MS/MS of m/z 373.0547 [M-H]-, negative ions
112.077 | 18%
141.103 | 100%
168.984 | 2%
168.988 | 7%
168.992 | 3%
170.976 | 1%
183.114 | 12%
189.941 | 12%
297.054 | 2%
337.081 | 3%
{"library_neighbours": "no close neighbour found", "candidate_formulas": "C16H20Cl2N2O2S (-0.7 ppm), C13H14F4O8 (-1.3 ppm), C13H20ClFO7S (+4.7 ppm), C19H16ClFN2OS (-9.7 ppm); 183 CHNOPSFCl formulas within 10 ppm", "formula": "C16H20Cl2N2O2S", "fragments": "189.941 C7H4Cl2S-; 183.114 C9H15N2O2-; 168.988 C8H6ClS-; 141.103 C7H13N2O-; 112.077 C6H10NO-", "groups": "amide, thioether, benzene ring, piperidine, aryl chloride", "smiles": "C1CN(C(C)=O)CCC1NC(=O)CSCc1ccc(Cl)cc1Cl", "instrument": "Bruker timsTOF Pro 2", "collision_energy": "40 eV", "ccs": "190.0"}
